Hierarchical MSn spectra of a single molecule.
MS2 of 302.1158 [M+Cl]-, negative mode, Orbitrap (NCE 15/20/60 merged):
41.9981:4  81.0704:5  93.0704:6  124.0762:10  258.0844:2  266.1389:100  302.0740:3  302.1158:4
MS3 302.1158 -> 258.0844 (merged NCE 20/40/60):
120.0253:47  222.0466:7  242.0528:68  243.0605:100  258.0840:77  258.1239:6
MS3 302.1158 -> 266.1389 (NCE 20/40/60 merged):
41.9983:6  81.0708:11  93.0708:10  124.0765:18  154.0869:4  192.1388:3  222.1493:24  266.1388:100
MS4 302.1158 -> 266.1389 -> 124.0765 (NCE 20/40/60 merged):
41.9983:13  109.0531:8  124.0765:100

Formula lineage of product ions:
C14H21ClNO4- -(ClH)-> C14H20NO4- -(C7H10O3)-> C7H10NO-
FORMULA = C14H21NO4
SMILES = O=C(O)C1CCCN(C(=O)C2CC23CCOCC3)C1
